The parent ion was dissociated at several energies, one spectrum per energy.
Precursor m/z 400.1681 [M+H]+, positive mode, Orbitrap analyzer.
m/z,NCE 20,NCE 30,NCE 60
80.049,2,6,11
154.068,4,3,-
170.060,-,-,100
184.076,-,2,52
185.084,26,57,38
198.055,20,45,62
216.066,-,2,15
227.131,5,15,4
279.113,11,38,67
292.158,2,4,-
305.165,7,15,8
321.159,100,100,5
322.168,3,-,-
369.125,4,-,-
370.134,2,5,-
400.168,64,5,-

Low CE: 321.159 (C20H21N2O2+) most intense. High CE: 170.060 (C11H8NO+) most intense.
Give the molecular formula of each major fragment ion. 321.159 C20H21N2O2+, 305.165 C20H21N2O+, 279.113 C17H15N2O2+, 227.131 C15H17NO+, 198.055 C12H8NO2+, 185.084 C12H11NO+, 184.076 C12H10NO+, 170.060 C11H8NO+
Give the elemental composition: C21H25N3O3S
SMILES: CN=S1(=O)CCCC2(CCCN2C(=O)c2cccc(Oc3ccccn3)c2)C1
Best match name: 7-(methylimino)-1-[3-(pyridin-2-yloxy)benzoyl]-7lambda6-thia-1-azaspiro[4.5]decan-7-one
